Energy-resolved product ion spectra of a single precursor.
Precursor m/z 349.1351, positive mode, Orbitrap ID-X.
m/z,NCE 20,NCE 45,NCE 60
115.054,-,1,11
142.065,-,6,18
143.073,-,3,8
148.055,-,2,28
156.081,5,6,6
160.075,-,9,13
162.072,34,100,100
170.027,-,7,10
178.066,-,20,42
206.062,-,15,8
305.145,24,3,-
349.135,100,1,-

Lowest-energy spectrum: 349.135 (C21H18FN2O2+) on top. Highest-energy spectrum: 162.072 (C10H9FN+) on top.
1. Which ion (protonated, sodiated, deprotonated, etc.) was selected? [M+H]+
2. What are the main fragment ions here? 305.145 C20H18FN2+; 206.062 C11H9FNO2+; 178.066 C10H9FNO+; 162.072 C10H9FN+; 160.075 C10H10NO+; 148.055 C9H7FN+; 142.065 C10H8N+
3. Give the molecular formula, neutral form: C21H17FN2O2
4. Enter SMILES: Cc1c(Cc2ccc3ccccc3n2)c2cc(F)ccc2n1CC(=O)O
